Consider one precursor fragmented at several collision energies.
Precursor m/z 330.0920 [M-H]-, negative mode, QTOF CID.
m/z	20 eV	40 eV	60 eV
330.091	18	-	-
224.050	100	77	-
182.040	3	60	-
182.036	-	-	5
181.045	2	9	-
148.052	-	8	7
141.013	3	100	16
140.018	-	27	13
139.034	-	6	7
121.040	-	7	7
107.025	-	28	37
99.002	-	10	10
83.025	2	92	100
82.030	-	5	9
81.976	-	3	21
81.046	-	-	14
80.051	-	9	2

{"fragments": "224.050 C9H10N3O2S-; 182.040 C7H8N3OS-; 141.013 C5H5N2OS-; 81.976 C3NS-", "formula": "C16H17N3O3S", "name": "N-[4-(3-methyl-2,3,4,5-tetrahydro-1,4-benzoxazepine-4-carbonyl)-1,3-thiazol-2-yl]acetamide", "smiles": "CC(=O)Nc1nc(C(=O)N2Cc3ccccc3OCC2C)cs1"}
